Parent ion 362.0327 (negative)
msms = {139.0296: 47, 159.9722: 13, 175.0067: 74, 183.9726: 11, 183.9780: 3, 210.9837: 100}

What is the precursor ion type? [M-H]-. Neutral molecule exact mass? 363.0402. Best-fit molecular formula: C14H11Cl2N7O. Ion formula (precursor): C14H10Cl2N7O-. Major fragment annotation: 210.9837 C9H5Cl2N2-; 175.0067 C9H4ClN2-; 139.0296 C9H3N2-. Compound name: 1-(2,4-dichlorophenyl)-N-[1-(1H-1,2,3,4-tetrazol-5-yl)cyclopropyl]-1H-pyrazole-3-carboxamide. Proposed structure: O=C(NC1(c2nnn[nH]2)CC1)c1ccn(-c2ccc(Cl)cc2Cl)n1. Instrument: Bruker timsTOF Pro 2. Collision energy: 40 eV. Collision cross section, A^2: 189.5.
